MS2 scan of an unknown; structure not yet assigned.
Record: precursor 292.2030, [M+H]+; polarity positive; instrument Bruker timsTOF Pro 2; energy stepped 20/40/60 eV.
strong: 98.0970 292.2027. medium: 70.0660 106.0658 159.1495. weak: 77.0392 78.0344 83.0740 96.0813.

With [M+H]+ as the ion type, we get M = 292.2030 - 1.0073 = 291.1957.
9 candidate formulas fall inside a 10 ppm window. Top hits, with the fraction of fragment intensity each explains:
C13H26FN3O3 -0.3 ppm, 83%
C9H25N9S +1.2 ppm, 83%
C16H25N3O2 +3.6 ppm, 100%
C11H26ClN7 +6.5 ppm, 83%
C11H23F2N7 -8.8 ppm, 83%
Of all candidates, C16H25N3O2 explains the product ions best (+3.6 ppm, RDBE 6).
Can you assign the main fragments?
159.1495 C8H19N2O+, loss of C8H7NO
106.0658 C7H8N+, loss of C9H18N2O2
98.0970 C6H12N+, loss of C10H14N2O2
96.0813 C6H10N+, loss of C10H16N2O2
70.0660 C4H8N+, loss of C12H18N2O2
Portions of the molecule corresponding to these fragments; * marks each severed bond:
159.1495 *N(CCO)C1CCN(C)CC1
106.0658 *CCc1ccncc1
98.0970 *C1CCN(C)CC1
96.0813 *C1CCN(C)CC1
Compound: N-(2-hydroxyethyl)-N-(1-methylpiperidin-4-yl)-3-(pyridin-4-yl)propanamide. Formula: C16H25N3O2. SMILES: N1(C)CCC(N(CCO)C(=O)CCc2ccncc2)CC1.
